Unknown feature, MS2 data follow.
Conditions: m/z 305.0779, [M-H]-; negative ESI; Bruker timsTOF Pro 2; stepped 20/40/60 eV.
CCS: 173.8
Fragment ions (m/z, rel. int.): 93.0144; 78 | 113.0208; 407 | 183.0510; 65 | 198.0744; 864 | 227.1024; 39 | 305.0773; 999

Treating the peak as [M-H]- leaves a neutral of 305.0779 + 1.0073 = 306.0852 Da.
Taking C12H16F2N2O3S from the 65 candidates at 10 ppm (+0.7 ppm error, RDBE 5).
Peak-by-peak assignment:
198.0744 C10H10F2NO-, loss of C2H5NO2S
113.0208 C6H3F2-, loss of C6H12N2O3S
93.0144 C6H2F-, loss of C6H13FN2O3S
Structure: CC(NC(=O)CCNS(C)(=O)=O)c1ccc(F)c(F)c1 (C12H16F2N2O3S).
